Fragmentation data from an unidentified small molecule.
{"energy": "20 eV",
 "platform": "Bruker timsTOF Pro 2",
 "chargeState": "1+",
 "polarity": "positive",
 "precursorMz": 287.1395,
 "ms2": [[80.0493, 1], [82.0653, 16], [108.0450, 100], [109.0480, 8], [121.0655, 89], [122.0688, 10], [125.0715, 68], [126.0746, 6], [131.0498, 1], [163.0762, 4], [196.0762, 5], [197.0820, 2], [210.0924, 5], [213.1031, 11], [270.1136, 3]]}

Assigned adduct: [M+H]+. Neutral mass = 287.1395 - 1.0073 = 286.1322 Da.
Candidate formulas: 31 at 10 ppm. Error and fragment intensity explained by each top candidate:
C16H18N2O3 +1.7 ppm, 95%
C10H19N6O2P +5.3 ppm, 92%
C9H15FN8O2 +7.1 ppm, 91%
Coverage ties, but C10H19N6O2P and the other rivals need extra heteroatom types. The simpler C16H18N2O3 is right (+1.7 ppm; RDBE 9).
What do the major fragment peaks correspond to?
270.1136 C16H16NO3+, loss of ammonia (H3N)
213.1031 C13H13N2O+, loss of C3H6O2 (methyl acetate or propionic acid)
210.0924 C14H12NO+, loss of C2H7NO2
196.0762 C13H10NO+, loss of C3H9NO2
163.0762 C10H11O2+, loss of C6H8N2O
125.0715 C6H9N2O+, loss of C10H10O2
121.0655 C8H9O+, loss of C8H10N2O2
108.0450 C6H6NO+, loss of C10H13NO2
82.0653 C5H8N+, loss of C11H11NO3
What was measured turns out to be COC(=O)CC(NC(=O)c1cccn1C)c1ccccc1, i.e. C16H18N2O3.
